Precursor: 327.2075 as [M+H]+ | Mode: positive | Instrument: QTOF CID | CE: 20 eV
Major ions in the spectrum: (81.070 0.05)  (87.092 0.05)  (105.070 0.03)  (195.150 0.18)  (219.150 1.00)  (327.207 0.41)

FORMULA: C20H26N2O2
SMILES: Cc1ccccc1CC(=O)N1CCN(C(=O)C2CC=CCC2)CC1
NAME: 1-[4-(cyclohex-3-ene-1-carbonyl)piperazin-1-yl]-2-(2-methylphenyl)ethan-1-one
